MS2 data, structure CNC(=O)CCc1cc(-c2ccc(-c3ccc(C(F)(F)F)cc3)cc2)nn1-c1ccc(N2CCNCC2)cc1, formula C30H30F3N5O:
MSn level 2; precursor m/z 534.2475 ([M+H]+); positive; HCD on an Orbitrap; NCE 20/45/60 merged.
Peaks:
STRONG (> 30 %) | 257.140 [C14H17N4O+] 534.247 [C30H31F3N5O+]
MEDIUM (5–30 %) | 135.091 [C8H11N2+] 169.076 171.092 213.102 [C13H13N2O+] 214.098 214.134 215.129 [C12H15N4+] 247.073 256.144 503.206 [C29H26F3N4O+]
